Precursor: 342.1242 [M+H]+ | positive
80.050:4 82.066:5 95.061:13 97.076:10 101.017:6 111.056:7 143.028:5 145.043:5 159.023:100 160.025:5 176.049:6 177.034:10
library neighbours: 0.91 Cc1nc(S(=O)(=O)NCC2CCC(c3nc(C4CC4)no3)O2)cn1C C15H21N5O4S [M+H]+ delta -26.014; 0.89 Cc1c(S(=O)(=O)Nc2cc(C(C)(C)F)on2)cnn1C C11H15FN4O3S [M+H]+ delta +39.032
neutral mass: 341.1158
formula: C13H19N5O4S
fragments: 111.056 C5H7N2O+, 97.076 C5H9N2+, 95.061 C5H7N2+
smiles: Cc1noc(C2CCC(CNS(=O)(=O)c3cn(C)c(C)n3)O2)n1
name: 1,2-dimethyl-N-{[(2R,5S)-5-(3-methyl-1,2,4-oxadiazol-5-yl)oxolan-2-yl]methyl}-1H-imidazole-4-sulfonamide
instrument: Bruker timsTOF Pro 2
collision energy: 40 eV
ccs: 169.7
